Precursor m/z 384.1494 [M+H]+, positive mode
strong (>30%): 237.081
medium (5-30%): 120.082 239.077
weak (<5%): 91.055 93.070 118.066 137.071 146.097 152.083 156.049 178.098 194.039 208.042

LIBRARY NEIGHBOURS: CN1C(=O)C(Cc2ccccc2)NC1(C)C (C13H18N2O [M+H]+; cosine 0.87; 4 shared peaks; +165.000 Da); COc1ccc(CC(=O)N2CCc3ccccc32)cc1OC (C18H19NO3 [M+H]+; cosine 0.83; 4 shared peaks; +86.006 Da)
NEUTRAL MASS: 383.1416
CANDIDATE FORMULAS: C19H21N5O2S (+1.4 ppm), C13H21ClF3N7O (-7.0 ppm), C14H19ClFN9O (+9.4 ppm); 101 CHNOPSFCl formulas within 10 ppm
FORMULA: C19H21N5O2S
PRECURSOR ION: C19H22N5O2S+
GROUPS: amide; benzene ring; pyrimidine
SMILES: CCCc1cc(=O)n2nc(NC(C)C(=O)N3Cc4ccccc4C3)sc2n1
INSTRUMENT: Bruker timsTOF Pro 2
COLLISION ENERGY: 40 eV
CCS: 201.7
